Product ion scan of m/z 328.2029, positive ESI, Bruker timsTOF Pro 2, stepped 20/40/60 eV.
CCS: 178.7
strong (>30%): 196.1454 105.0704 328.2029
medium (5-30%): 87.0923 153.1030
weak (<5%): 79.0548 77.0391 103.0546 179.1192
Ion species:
[M+H]+
State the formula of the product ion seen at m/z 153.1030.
C8H13N2O+
Formula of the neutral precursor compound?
C19H25N3O2
Ring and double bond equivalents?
9
SMILES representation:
Cc1ccc(CC(=O)N2CCN(C(=O)CC(C)(C)C#N)CC2)cc1
